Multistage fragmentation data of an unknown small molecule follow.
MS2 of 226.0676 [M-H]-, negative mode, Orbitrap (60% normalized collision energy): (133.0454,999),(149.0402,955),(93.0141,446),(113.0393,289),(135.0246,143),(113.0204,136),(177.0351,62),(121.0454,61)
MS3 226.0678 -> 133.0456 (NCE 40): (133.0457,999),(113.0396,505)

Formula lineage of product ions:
C11H10F2NO2- -(C2H4FNO2)-> C9H6F-
FORMULA	C11H11F2NO2
SMILES	O=C(O)C1CNCC1c1ccc(F)cc1F
NAME	(3S,4R)-4-(2,4-DIFLUOROPHENYL)PYRROLIDINE-3-CARBOXYLIC ACID
